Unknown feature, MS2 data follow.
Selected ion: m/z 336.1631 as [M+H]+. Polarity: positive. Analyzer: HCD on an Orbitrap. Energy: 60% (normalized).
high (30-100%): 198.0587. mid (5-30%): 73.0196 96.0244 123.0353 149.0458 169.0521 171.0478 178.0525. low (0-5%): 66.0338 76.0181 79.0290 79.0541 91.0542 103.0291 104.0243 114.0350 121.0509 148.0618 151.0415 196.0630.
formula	C16H19F2N5O
smiles	FC(F)c1nnc2ccc(N3CC4(CCOCC4)C3C3CC3)nn12
